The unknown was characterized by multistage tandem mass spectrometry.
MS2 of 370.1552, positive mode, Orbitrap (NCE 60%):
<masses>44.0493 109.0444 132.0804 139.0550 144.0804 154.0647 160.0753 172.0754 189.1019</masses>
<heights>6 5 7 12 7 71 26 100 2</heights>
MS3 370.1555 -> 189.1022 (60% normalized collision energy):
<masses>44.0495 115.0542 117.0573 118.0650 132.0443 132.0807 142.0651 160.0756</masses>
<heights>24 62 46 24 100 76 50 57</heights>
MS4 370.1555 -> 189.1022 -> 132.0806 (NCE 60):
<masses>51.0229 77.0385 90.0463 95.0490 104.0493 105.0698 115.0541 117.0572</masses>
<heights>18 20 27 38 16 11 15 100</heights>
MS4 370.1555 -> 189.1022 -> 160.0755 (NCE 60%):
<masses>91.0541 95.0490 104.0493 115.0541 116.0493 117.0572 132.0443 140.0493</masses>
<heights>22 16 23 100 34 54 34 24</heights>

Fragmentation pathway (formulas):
C20H21FN3O3+ -(C9H8FNO2)-> C11H13N2O+ -(C2H3NO)-> C9H10N+
C20H21FN3O3+ -(C9H8FNO2)-> C11H13N2O+ -(CH3N)-> C10H10NO+
- Which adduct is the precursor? [M+H]+
- Determine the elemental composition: C20H20FN3O3
- SMILES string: COc1cc(F)cc(CNC(=O)N2CCC3(C2)C(=O)Nc2ccccc23)c1
